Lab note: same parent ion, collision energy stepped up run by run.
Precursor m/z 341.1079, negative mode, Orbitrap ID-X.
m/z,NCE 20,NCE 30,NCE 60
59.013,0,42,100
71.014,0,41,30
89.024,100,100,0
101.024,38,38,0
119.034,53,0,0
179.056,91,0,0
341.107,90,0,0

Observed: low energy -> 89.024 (C3H5O3-) base peak; high energy -> 59.013 (C2H3O2-) base peak.
State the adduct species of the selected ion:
[M-H]-
Top-ranked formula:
C12H22O11
Structural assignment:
C1(O)C(O)C(CO)OC(OC2OC(CO)C(O)C(O)C2O)C1O
State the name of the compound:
trehalose
